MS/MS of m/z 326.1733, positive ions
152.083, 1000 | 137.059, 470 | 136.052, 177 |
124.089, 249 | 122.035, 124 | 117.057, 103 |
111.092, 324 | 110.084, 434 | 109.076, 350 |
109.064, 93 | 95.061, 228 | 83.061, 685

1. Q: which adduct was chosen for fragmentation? [M+H]+
2. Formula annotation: C16H19N7O
3. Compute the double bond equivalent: 11
4. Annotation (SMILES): C(C(=O)Nc1c(C)nn(C)c1C)n1nnc(-c2ccccc2C)n1
5. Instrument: Bruker timsTOF Pro 2
6. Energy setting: 60 eV
7. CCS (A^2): 186.2
